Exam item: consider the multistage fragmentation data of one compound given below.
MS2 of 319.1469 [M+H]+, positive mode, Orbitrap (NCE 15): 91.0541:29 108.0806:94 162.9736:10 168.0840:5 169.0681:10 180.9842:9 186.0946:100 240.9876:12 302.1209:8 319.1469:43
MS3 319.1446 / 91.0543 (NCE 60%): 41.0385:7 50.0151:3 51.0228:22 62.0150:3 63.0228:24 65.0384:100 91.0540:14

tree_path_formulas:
C17H23N2O2S+, minus C10H16N2O2S gives C7H7+
{"formula": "C17H22N2O2S", "smiles": "O=C(NCCC(CCO)c1cccs1)NCc1ccccc1"}
